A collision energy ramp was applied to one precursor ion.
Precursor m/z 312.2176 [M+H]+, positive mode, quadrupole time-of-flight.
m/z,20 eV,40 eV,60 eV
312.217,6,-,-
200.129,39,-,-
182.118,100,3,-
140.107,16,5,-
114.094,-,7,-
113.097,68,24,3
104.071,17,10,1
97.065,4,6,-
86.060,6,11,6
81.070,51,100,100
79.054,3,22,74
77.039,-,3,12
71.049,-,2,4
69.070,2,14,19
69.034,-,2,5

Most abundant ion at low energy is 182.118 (C10H16NO2+); at high energy it is 81.070 (C6H9+).
Determine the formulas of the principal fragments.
200.129 C10H18NO3+, 182.118 C10H16NO2+, 140.107 C8H14NO+, 113.097 C7H13O+, 104.071 C4H10NO2+, 86.060 C4H8NO+, 81.070 C6H9+, 79.054 C6H7+
From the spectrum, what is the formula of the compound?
C17H29NO4
Canonical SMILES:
COC1CCCC(OC(=O)CC(C)NC(=O)C2CCCC2)C1
